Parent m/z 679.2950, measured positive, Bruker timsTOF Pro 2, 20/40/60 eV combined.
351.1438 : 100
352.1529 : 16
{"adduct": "[2M+Na]+", "formula": "C17H20N4O3", "precursor_ion": "C34H40N8NaO6+", "fragments": "351.1438 C17H20N4NaO3+"}
